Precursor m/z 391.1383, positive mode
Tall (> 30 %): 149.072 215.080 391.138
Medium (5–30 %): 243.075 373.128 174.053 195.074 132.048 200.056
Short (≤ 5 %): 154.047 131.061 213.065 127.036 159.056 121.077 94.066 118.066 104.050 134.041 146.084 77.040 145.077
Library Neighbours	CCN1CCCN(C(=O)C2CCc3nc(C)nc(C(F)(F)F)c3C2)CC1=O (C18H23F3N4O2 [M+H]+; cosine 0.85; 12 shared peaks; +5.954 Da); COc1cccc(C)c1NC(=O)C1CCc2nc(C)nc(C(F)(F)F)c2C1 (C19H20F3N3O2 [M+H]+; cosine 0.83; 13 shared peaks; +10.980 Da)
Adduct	[M+H]+
Neutral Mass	390.1304
Formula	C19H17F3N4O2
Fragments	373.128 C19H16F3N4O+, 243.075 C11H10F3N2O+, 215.080 C10H10F3N2+, 213.065 C10H8F3N2+, 200.056 C9H7F3N2+, 174.053 C8H7F3N+
Smiles	Cc1nc2c(c(C(F)(F)F)n1)CC(C(=O)Nc1cccc3c1C(=O)NC3)CC2
Instrument	Bruker timsTOF Pro 2
Collision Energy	stepped 20/40/60 eV
Ccs	188.6
